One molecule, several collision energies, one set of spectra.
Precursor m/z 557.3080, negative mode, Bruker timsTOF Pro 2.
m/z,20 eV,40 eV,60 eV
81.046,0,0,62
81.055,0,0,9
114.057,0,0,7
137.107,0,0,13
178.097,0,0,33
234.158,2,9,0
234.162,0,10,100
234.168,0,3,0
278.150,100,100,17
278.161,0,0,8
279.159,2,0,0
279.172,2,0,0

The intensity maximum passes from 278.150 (C14H20N3O3-) at low energy to 234.162 (C13H20N3O-) at high energy.
{"adduct": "[2M-H]-", "fragments": "278.150 C14H20N3O3-, 234.162 C13H20N3O-, 178.097 C9H12N3O-, 137.107 C8H13N2-, 81.046 C4H5N2-", "formula": "C14H21N3O3", "smiles": "Cc1c(C(=O)N2CCC(C(=O)O)C2)cnn1C(C)(C)C"}
